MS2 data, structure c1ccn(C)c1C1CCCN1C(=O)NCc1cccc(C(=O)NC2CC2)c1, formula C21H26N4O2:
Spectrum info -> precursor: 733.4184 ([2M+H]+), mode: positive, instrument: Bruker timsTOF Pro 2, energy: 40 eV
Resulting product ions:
mz <- c(70.065, 134.058, 134.095, 149.105, 160.041, 178.099, 286.155, 310.135, 310.156)
RelativeIntensity <- c(100, 3, 8, 3, 2, 2, 99, 3, 2)
CCS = 266.8
